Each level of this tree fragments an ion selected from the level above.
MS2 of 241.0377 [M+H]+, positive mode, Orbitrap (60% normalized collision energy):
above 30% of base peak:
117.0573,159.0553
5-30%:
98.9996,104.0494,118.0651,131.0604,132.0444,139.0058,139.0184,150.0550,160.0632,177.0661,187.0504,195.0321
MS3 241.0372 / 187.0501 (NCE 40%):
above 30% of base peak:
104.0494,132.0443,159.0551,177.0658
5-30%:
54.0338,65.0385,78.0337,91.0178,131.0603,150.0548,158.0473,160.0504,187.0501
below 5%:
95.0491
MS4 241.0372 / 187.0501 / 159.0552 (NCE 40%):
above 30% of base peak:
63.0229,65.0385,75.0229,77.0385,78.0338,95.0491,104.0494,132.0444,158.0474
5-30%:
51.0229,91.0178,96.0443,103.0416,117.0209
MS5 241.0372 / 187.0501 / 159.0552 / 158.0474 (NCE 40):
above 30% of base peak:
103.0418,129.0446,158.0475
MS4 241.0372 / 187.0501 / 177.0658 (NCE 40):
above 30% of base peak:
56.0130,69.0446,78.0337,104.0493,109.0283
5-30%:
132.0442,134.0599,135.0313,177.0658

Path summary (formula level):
C10H10ClN2O3+, minus ClH3O gives C10H7N2O2+, minus CO gives C9H7N2O+, minus H gives C9H6N2O+
1. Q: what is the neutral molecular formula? C10H9ClN2O3
2. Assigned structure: O=C(O)c1ccc(Cl)c(N2CCNC2=O)c1
